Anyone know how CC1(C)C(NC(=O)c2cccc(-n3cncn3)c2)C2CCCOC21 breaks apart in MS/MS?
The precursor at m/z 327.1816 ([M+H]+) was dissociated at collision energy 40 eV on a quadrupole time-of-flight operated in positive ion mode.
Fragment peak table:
strong (>30%): 144.056 172.051
medium (5-30%): 77.039 79.055 90.035 91.055 93.070 95.086 97.065 117.045 121.102 139.113 189.079 243.124
weak (<5%): 69.070 105.070 119.085 145.040 327.185
